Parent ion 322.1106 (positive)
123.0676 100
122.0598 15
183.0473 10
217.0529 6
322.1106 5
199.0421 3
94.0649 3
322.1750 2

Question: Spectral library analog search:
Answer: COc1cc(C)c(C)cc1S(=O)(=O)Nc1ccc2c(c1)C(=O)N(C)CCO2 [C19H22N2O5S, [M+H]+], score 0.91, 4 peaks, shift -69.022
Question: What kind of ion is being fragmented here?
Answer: [M+H-H2O]+
Question: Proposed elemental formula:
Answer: C16H21NO5S
Question: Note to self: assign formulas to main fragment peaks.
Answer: 199.0421 C9H11O3S+; 183.0473 C9H11O2S+; 123.0676 C7H9NO+; 122.0598 C7H8NO+
Question: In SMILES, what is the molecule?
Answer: COc1cc(C)c(C)cc1S(=O)(=O)NCC(C)(O)c1ccco1
Question: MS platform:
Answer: Orbitrap ID-X
Question: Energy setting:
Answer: NCE 15
